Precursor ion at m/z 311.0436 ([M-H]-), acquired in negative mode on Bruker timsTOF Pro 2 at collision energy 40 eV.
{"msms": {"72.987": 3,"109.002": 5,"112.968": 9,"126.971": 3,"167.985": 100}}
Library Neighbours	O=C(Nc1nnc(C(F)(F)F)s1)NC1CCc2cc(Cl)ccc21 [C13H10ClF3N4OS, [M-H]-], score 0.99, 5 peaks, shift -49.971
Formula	C9H11F3N4O3S
Fragments	167.985 C3HF3N3S-
Smiles	N(C(=O)NC1(CO)CCOC1)c1nnc(C(F)(F)F)s1
